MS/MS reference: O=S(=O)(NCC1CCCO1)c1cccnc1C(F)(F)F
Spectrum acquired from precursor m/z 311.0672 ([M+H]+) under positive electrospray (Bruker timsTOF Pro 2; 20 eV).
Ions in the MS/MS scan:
85.066 (19)
98.061 (3)
100.076 (4)
101.084 (2)
186.998 (6)
207.004 (10)
211.999 (3)
219.005 (9)
227.010 (32)
239.010 (35)
293.057 (6)
311.067 (100)
Collision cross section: 157.1
